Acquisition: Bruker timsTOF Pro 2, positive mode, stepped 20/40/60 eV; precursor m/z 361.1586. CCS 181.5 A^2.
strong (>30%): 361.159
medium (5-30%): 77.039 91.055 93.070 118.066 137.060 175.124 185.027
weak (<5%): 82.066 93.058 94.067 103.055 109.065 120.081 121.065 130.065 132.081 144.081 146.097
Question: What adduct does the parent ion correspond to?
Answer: [M+H]+
Question: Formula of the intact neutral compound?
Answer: C19H24N2O3S
Question: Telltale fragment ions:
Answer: 77.039 = phenyl
Question: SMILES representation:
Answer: COc1ccc(C)cc1S(=O)(=O)N1CCC(Cc2cccnc2)CC1
